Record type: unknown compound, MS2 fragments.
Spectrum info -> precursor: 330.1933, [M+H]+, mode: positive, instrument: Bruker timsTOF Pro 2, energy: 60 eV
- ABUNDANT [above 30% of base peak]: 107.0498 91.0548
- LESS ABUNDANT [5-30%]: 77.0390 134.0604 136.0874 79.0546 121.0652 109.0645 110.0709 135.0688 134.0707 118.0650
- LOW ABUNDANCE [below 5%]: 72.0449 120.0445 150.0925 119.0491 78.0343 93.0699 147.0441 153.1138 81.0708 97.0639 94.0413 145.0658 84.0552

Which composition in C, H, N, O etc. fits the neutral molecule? C17H23N5O2
What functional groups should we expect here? amide, secondary amine, benzene ring
Translate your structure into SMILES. CNC(=O)COc1ccccc1CNC1CCc2nc(C)nn2C1
